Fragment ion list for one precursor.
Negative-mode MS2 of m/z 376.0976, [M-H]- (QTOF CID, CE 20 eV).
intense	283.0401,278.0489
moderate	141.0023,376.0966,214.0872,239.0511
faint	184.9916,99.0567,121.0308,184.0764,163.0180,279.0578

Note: [M-H]- assumed; M = 376.0976 + 1.0073 = 377.1049 Da.
123 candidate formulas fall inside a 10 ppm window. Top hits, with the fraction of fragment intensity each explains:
C17H19N3O5S +0.9 ppm, 100%
C10H19N9O3S2 -0.9 ppm, 100%
C16H17FN5O3P -1.1 ppm, 100%
C12H22F3N3O3S2 -1.6 ppm, 100%
C14H20FN3O6S -2.1 ppm, 100%
Both C17H19N3O5S and C10H19N9O3S2 account for the product ions equally. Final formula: C17H19N3O5S (+0.9 ppm, RDBE 10).
Main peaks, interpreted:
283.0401 C11H11N2O5S-, loss of C6H7N
278.0489 C13H12NO4S-, loss of C4H6N2O
239.0511 C10H11N2O3S-, loss of C7H7NO2
214.0872 C13H12NO2-, loss of C4H6N2O3S
141.0023 C6H5O2S-, loss of C11H13N3O3
Structural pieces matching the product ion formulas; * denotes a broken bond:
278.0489 *S(=O)(=O)c1cccc(C(=O)N2CCOCC2C#C)c1
239.0511 *c1cccc(S(=O)(=O)N2CCNC(=O)C2)c1
214.0872 *c1cccc(C(=O)N2CCOCC2C#C)c1
141.0023 *c1cccc(S(*)(=O)=O)c1
Annotation: C#CC1COCCN1C(=O)c1cccc(S(=O)(=O)N2CCNC(=O)C2)c1, C17H19N3O5S
